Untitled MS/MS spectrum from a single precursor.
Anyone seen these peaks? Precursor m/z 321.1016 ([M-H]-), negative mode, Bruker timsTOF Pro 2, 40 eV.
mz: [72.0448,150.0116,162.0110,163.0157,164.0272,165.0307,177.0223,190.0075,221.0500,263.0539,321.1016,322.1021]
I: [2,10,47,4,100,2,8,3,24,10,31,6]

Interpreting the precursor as [M-H]- gives M = 321.1016 + 1.0073, i.e. 322.1089 Da.
Formula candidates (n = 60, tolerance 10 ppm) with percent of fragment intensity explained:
C16H19ClN2O3 +1.4 ppm, 92%
C15H19N2O4P +2.0 ppm, 92%
C14H15FN4O4 +3.5 ppm, 81%
C12H12F2N8O -4.2 ppm, 90%
Peak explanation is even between C16H19ClN2O3 and C15H19N2O4P. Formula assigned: C16H19ClN2O3 (+1.4 ppm, RDBE 8).
Peak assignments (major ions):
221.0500 C11H10ClN2O-, loss of C5H8O2
177.0223 C9H6ClN2-, loss of C7H12O3
164.0272 C9H7ClN-, loss of C7H11NO3
162.0110 C9H5ClN-, loss of C7H13NO3
150.0116 C8H5ClN-, loss of C8H13NO3
Structure: O=C(Cc1c[nH]c2ccc(Cl)cc12)NCC1(O)CCOCC1 (C16H19ClN2O3).
